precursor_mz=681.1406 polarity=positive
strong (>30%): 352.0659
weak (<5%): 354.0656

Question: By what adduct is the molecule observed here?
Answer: [2M+Na]+
Question: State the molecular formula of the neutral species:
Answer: C14H19NO4S2
Question: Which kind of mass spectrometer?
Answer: Bruker timsTOF Pro 2
Question: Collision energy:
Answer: 20/40/60 eV combined
Question: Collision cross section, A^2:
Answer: 252.5
